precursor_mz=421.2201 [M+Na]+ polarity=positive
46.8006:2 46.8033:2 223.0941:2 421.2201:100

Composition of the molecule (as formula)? C21H34O7. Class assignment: Carboxylic acids and derivatives / Dicarboxylic acids and derivatives. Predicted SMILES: O(C(=O)C(C)C1CCC(CC(C)=O)O1)C(CC)CC1CCC(C(C)C(=O)O)O1. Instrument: Orbitrap ID-X. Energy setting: 15% (normalized).
